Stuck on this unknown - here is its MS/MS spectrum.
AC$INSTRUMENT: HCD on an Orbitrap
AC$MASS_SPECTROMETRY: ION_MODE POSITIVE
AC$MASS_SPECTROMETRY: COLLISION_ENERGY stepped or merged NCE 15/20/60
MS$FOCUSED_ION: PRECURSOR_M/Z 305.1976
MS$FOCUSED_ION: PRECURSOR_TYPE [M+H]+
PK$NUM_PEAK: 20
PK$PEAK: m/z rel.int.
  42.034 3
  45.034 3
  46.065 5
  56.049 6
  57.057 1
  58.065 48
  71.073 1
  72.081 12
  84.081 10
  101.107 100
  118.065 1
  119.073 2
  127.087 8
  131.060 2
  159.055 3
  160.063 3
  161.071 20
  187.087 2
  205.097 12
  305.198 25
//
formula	C16H24N4O2
smiles	CN(C)C1CN(C(=O)Nc2cccc(N3CCOCC3)c2)C1
